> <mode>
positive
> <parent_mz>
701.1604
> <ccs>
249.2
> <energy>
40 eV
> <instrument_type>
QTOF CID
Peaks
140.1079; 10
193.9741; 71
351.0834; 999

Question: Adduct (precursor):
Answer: [2M+H]+
Question: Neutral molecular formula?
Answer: C16H18N2O3S2
Question: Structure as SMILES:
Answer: O=C(O)CCC1CCCCN1C(=O)c1cnc(-c2ccsc2)s1
